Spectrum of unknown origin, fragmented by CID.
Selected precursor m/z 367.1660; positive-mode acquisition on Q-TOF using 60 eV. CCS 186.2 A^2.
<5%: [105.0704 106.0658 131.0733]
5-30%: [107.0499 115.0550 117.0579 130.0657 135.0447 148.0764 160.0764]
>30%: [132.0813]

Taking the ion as [M+H]+, the neutral mass is 367.1660 - 1.0073 = 366.1587 Da.
Searched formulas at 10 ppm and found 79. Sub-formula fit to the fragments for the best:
C14H22N8O2S +0.2 ppm, 100%
C18H23FN2O5 -1.0 ppm, 100%
C21H22N2O4 +2.1 ppm, 100%
Tied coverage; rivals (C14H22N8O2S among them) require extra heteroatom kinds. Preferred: C21H22N2O4, +2.1 ppm, RDBE 12.
Interpreting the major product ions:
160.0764 C10H10NO+, loss of C11H13NO3
148.0764 C9H10NO+, loss of C12H13NO3
132.0813 C9H10N+, loss of C12H13NO4
117.0579 C8H7N+, loss of C13H16NO4
115.0550 C9H7+, loss of C12H16N2O4
Hence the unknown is CN(Cc1ccc(C(=O)O)cc1)C(=O)CCN1C(=O)CCc2ccccc21, corresponding to C21H22N2O4.
